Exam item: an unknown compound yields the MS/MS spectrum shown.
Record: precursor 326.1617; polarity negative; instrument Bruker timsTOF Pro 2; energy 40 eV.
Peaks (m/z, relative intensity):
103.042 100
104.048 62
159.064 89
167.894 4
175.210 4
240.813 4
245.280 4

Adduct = [M-H]-
Neutral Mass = 327.1695
Precursor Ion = C17H20N5O2-
Fragments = 103.042 C7H5N-
Formula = C17H21N5O2
Rdbe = 10
Groups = amide, benzene ring
Smiles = O=C(CC1CCC2(CCC2)CO1)Nc1cccc(-c2nnn[nH]2)c1
